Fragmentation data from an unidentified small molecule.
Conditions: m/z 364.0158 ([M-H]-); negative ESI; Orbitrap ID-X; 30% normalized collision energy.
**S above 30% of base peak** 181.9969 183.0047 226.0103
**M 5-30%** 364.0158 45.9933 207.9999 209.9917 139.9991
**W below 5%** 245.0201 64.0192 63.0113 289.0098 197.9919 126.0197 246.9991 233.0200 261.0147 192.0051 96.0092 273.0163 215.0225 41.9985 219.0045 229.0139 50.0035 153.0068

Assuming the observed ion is [M-H]-, M is 364.0158 + 1.0073 = 365.0231 Da.
5 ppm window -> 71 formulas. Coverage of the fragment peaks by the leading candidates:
C11H10F3N5O2S2 +0.8 ppm, 100%
C11H10F2N3O7P +1.7 ppm, 100%
C12H7N5O9 -3.6 ppm, 100%
Coverage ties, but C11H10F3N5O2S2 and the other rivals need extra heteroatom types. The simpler C12H7N5O9 is right (-3.6 ppm; RDBE 12).
Sub-formulas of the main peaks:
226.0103 C7H4N3O6-, loss of C5H2N2O3
207.9999 C7H2N3O5-, loss of C5H4N2O4
183.0047 C6H3N2O5-, loss of C6H3N3O4
181.9969 C6H2N2O5-, loss of C6H4N3O4
64.0192 C4H2N-, loss of C8H4N4O9
45.9933 NO2-, loss of C12H6N4O7
The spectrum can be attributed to Nifursol, C12H7N5O9, O=C(NN=Cc1ccc([N+](=O)[O-])o1)c1cc([N+](=O)[O-])cc([N+](=O)[O-])c1O.
